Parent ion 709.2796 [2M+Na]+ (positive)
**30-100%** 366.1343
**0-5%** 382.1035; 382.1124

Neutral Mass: 343.1445
Formula: C17H18FN5O2
Instrument: Bruker timsTOF Pro 2
Collision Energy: 20 eV
Ccs: 261.9
